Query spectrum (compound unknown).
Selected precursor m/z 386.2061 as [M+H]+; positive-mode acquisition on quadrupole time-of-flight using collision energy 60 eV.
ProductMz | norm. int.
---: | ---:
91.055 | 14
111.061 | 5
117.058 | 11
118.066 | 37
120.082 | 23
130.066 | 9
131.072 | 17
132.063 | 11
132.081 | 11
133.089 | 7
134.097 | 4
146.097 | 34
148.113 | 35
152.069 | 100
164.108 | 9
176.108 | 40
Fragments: 152.069 C6H9F3N+, 133.089 C9H11N+, 132.081 C9H10N+, 132.063 C6H8F2N+, 131.072 C9H9N+
Formula: C19H26F3N3O2
Rdbe: 7
Smiles: CC1(C)C(C(F)(F)F)CCN1C(=O)NCc1ccccc1N1CCOCC1
